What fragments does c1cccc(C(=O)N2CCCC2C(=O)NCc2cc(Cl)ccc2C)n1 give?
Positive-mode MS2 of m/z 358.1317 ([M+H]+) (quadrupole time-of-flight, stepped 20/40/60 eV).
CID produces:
175.0876 (999), 78.0344 (391, C5H4N+), 106.0293 (264, C6H4NO+), 203.0822 (216, C11H11N2O2+), 139.0316 (32, C8H8Cl+)
Ion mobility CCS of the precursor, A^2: 253.3
